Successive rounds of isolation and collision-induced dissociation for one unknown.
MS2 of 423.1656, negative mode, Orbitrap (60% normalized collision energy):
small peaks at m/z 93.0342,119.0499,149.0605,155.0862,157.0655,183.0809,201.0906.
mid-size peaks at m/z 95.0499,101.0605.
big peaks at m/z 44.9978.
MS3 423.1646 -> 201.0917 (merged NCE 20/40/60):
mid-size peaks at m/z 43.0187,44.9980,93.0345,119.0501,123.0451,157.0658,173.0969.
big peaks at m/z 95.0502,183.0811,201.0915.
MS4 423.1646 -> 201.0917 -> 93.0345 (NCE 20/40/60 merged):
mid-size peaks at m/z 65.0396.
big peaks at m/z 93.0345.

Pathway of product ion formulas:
C21H27O9- -(C8H14O7)-> C13H13O2-
1. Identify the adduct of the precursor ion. [M+HCOO]-
2. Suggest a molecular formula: C20H26O7
3. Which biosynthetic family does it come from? Terpenoids > Sesquiterpenoids > Germacrane sesquiterpenoids
4. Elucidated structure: C=C1C(=O)OC2C=C(CO)CCC=C(C=O)C(O)C(OC(=O)C(C)CC)C12
5. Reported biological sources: Lecocarpus pinnatifidus, Acanthospermum hispidum
